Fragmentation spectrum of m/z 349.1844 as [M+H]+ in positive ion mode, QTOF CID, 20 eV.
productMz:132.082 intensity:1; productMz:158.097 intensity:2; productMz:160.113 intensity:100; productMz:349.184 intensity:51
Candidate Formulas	C18H22F2N4O (+2.7 ppm), C14H27F3O6 (+3.3 ppm), C14H28ClF3N2O2 (-5.8 ppm), C20H25FO4 (+9.9 ppm); 42 CHNOPSFCl formulas within 10 ppm
Formula	C18H22F2N4O
Precursor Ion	C18H23F2N4O+
Groups	amide, aniline nitrogen, benzene ring, piperidine, pyrazole
Smiles	CN(C(=O)c1ccnn1CC(F)F)C1CCCN(c2ccccc2)C1
